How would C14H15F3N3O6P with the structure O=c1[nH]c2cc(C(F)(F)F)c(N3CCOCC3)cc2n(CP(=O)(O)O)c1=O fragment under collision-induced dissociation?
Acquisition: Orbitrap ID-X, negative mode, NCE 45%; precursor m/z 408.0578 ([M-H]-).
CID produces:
62.9639	999	O2P-
78.9588	41	O3P-
92.9745	38	CH2O3P-
286.0804	94	C12H11F3N3O2-
314.0752	181	C13H11F3N3O3-
362.0513	111	C13H12F3N3O4P-
390.0463	94	C14H12F3N3O5P-
